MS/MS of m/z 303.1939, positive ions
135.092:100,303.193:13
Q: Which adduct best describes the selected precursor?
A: [M+H]+
Q: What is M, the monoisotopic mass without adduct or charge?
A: 302.1855
Q: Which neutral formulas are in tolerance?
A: C12H23FN6O2 (-0.1 ppm), C14H27ClN4O (-2.4 ppm), C15H22N6O (+3.7 ppm), C20H24F2 (+6.7 ppm), C14H26N2O5 (+8.1 ppm); 16 CHNOPSFCl formulas within 10 ppm
Q: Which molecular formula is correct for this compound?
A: C15H22N6O
Q: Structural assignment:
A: CN(C)c1ccncc1CNCC1CCC(c2ncn[nH]2)O1
Q: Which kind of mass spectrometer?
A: Bruker timsTOF Pro 2
Q: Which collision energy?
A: 20 eV
Q: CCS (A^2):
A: 168.2
